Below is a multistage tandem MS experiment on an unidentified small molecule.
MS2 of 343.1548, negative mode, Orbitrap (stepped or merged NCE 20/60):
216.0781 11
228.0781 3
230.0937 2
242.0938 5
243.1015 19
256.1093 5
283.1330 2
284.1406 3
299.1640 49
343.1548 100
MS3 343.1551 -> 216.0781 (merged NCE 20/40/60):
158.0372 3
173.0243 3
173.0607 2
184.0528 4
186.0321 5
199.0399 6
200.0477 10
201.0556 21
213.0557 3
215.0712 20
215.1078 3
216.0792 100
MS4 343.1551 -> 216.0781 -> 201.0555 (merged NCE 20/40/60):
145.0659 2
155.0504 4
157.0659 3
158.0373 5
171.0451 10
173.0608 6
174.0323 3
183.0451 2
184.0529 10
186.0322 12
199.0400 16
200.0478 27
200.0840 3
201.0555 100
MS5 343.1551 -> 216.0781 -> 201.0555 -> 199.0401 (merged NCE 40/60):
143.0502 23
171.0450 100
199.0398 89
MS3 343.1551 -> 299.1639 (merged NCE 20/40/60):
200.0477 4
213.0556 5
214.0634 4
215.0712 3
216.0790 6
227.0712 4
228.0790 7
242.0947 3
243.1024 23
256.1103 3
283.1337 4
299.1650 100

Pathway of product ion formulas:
C20H23O5- -(C7H11O2)-> C13H12O3- -(CH3)-> C12H9O3- -(H2)-> C12H7O3-
C20H23O5- -(CO2)-> C19H23O3-
ADDUCT	[M-H]-
FORMULA	C20H24O5
SMILES	CC(C)c1cc2c(c(O)c1O)C13CCCC(C)(C)C1C(OC3=O)C2=O
NAME	Galdosol
